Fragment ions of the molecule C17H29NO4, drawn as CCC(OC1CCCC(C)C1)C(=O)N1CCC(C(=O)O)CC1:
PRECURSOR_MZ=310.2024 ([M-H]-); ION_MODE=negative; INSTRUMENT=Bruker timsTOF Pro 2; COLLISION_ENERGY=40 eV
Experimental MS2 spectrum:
MAJOR, > 30 %:
111.081 [C7H11O-],152.108 [C9H14NO-],310.200 [C17H28NO4-]
MODERATE, 5–30 %:
95.050 [C6H7O-],102.055 [C4H8NO2-],109.066 [C7H9O-],112.077 [C6H10NO-],113.097 [C7H13O-],170.118 [C9H16NO2-]
MINOR, ≤ 5 %:
107.050 [C7H7O-],116.071 [C5H10NO2-],128.073 [C6H10NO2-],266.212 [C16H28NO2-]
